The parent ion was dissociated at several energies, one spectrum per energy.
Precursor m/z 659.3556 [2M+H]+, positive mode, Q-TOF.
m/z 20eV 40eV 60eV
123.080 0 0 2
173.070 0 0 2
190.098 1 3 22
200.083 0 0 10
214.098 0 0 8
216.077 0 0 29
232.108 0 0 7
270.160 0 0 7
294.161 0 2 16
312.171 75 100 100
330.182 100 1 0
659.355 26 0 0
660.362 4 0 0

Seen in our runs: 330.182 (C18H24N3O3+) tops the low-energy scan, 312.171 (C18H22N3O2+) tops the high-energy scan.
Key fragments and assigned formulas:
330.182 C18H24N3O3+, 312.171 C18H22N3O2+, 294.161 C18H20N3O+, 216.077 C11H10N3O2+, 190.098 C10H12N3O+
Write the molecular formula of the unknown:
C18H23N3O3
Elucidated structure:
Cc1c[nH]c(=O)n1-c1cccc(NC(=O)CC2(O)CCCCC2)c1
